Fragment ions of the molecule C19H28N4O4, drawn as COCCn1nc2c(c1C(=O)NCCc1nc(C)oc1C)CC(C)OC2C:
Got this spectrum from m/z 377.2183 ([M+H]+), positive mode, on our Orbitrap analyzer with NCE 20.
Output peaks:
377.2182	100
237.1236	60
124.0756	60
211.1443	27
167.0816	20
345.1920	16
359.2076	11
141.1022	9
219.1130	8
193.1336	7
83.0490	3
254.1502	3
167.1178	2
327.1816	2
